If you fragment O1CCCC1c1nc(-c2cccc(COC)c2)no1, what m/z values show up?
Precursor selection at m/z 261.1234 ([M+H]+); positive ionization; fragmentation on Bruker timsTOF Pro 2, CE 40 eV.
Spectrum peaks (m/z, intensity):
MZ 71.050 INT 100 (C4H7O+), MZ 89.039 INT 14 (C7H5+), MZ 121.065 INT 3 (C8H9O+), MZ 131.061 INT 10 (C8H7N2+), MZ 163.086 INT 7 (C9H11N2O+)
